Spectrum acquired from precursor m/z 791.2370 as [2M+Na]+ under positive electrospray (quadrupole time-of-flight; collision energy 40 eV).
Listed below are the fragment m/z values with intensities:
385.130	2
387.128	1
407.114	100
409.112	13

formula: C21H21ClN2O3
